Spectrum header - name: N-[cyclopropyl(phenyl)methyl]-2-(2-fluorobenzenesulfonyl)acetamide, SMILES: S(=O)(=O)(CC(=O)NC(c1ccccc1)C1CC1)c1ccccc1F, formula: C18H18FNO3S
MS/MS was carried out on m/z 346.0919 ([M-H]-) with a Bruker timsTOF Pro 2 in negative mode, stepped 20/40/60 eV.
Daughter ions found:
173.007 100
153.002 44
326.082 44 C18H16NO3S-
121.029 28
93.034 16 C6H5O-
152.996 11
158.989 6
346.088 6 C18H17FNO3S-
154.010 5
220.042 4
